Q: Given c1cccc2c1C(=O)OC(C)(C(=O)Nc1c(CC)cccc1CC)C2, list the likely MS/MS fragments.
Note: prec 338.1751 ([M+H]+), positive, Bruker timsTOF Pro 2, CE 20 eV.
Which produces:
145.065, 100% = C10H9O+; 150.129, 7% = C10H16N+; 158.097, 3% = C11H12N+; 161.060, 7% = C10H9O2+; 176.108, 16% = C11H14NO+; 189.055, 8% = C11H9O3+; 320.165, 23% = C21H22NO2+; 338.175, 39% = C21H24NO3+
CCS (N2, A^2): 175.9
